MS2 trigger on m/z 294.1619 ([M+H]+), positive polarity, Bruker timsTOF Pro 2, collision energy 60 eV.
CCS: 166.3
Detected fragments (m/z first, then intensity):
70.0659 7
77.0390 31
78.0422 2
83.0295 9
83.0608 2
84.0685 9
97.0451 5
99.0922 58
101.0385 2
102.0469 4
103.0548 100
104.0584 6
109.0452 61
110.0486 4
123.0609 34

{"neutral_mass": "293.1540", "precursor_ion": "C15H21FN3O2+", "formula": "C15H20FN3O2", "smiles": "NC(=O)CN1CCN(C(=O)CCc2ccccc2F)CC1"}
